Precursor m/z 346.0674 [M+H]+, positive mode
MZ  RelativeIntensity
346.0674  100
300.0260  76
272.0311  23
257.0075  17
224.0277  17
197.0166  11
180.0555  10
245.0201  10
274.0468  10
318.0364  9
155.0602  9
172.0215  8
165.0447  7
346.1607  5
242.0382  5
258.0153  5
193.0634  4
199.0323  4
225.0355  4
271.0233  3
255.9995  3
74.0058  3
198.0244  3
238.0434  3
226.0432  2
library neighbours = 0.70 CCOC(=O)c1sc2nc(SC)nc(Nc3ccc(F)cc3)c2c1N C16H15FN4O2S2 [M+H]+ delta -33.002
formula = C16H15N3O2S2
neutral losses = C2H6O (ethanol) to 300.0260
smiles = CCOC(=O)c1sc2nc(SC)nc(-c3ccccc3)c2c1N
instrument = Orbitrap ID-X, MSn scans merged into one pseudo-MS2
collision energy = NCE 20/40/45/60 merged
